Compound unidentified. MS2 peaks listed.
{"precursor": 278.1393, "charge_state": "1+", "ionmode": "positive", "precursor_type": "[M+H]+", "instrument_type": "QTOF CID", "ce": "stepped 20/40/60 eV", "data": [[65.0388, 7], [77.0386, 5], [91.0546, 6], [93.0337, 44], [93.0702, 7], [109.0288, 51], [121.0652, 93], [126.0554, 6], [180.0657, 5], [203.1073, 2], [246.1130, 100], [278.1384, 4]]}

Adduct [M+H]+ -> M = 278.1393 - 1.0073 = 277.1320 Da
Note: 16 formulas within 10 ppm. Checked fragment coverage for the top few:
C8H19N7O2S -0.3 ppm, 67%
C15H19NO4 +2.2 ppm, 100%
C13H21F2NOS +3.0 ppm, 82%
C9H20N5O3P +5.9 ppm, 68%
C8H16FN7O3 +7.8 ppm, 69%
Assigning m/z 109.0288 as C6H5O2+ works for C15H19NO4; the same peak has no subformula in C13H21F2NOS.
The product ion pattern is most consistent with C15H19NO4 (mass error +2.2 ppm, RDBE 7).
Annotated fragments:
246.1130 C14H16NO3+, loss of methanol (CH4O)
126.0554 C6H8NO2+, loss of C9H12O2
121.0652 C8H9O+, loss of C7H11NO3
109.0288 C6H5O2+, loss of C9H15NO2
93.0702 C7H9+, loss of C8H11NO4
93.0337 C6H5O+, loss of C9H15NO3
91.0546 C7H7+, loss of C8H13NO4
77.0386 C6H5+, loss of C9H15NO4
65.0388 C5H5+, loss of C10H15NO4
Best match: methyl 3-(5-methylfuran-2-amido)bicyclo[2.2.1]heptane-2-carboxylate (C15H19NO4), SMILES COC(=O)C1C2CCC(C2)C1NC(=O)c1ccc(C)o1
